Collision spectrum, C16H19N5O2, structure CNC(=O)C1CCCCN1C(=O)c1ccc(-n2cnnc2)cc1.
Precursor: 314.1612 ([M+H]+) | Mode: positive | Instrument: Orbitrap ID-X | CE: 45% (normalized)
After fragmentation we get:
84.0808 (39), 145.0397 (100), 145.0633 (20), 172.0506 (38), 174.0663 (4), 177.0535 (3), 188.1070 (2), 190.0612 (3), 228.1134 (6), 255.1242 (14), 256.1081 (2), 257.1397 (5), 314.1612 (9)
